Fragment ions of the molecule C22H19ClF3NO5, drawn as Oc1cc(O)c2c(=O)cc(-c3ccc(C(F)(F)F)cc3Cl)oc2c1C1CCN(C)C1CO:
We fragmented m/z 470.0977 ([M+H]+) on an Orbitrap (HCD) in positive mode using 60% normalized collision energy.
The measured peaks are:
mid: 70.0651 [C4H8N+], 96.0808 [C6H10N+], 206.9822, 357.0135 [C16H9ClF3O4+], 369.0137 [C17H9ClF3O4+], 383.0295 [C18H11ClF3O4+], 409.0450 [C20H13ClF3O4+] | high: 44.0495 [C2H6N+]
